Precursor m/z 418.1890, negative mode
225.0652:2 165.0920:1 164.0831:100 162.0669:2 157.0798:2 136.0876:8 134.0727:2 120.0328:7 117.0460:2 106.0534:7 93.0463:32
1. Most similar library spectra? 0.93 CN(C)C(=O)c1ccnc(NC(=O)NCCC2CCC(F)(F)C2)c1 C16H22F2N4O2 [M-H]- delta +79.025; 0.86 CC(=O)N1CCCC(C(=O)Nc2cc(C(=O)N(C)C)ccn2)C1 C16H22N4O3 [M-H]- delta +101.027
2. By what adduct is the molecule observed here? [M-H]-
3. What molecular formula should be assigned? C23H25N5O3
4. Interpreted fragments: 164.0831 C8H10N3O-, 136.0876 C7H10N3-, 106.0534 C6H6N2-, 93.0463 C5H5N2-
5. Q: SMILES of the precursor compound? CN(C)C(=O)c1ccnc(NC(=O)C2CCOC2c2ccnn2Cc2ccccc2)c1
6. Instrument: Bruker timsTOF Pro 2
7. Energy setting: 60 eV
8. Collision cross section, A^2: 205.2
